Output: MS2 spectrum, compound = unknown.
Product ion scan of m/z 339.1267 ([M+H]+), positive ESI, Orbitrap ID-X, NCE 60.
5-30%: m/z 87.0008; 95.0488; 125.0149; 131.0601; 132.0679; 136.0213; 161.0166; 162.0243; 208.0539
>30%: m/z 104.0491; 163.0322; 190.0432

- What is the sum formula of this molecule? C18H18N4OS
- Structure, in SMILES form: CCc1cccc(NC(=O)CSc2ncnn2-c2ccccc2)c1
